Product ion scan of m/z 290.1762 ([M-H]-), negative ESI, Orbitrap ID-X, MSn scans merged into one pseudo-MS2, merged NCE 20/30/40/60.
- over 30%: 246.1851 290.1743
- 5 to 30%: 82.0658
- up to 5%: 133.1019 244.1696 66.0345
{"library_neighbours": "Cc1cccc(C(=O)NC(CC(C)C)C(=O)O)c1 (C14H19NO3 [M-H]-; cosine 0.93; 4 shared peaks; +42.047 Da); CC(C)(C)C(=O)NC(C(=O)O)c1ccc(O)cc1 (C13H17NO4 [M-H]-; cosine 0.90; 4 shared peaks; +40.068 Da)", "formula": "C17H25NO3", "fragments": "82.0658 C5H8N-", "rdbe": "6", "smiles": "CC(C)CC(NC(=O)c1ccc(C(C)(C)C)cc1)C(=O)O"}
